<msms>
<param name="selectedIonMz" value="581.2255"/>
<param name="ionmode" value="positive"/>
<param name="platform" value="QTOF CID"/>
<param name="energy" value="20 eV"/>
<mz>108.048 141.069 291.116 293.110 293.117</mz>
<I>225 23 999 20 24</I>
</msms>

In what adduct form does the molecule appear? [2M+H]+. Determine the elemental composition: C15H18N2O2S. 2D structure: CS(=O)CCNC(=O)NCc1ccc2ccccc2c1. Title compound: 3-(2-methanesulfinylethyl)-1-[(naphthalen-2-yl)methyl]urea.
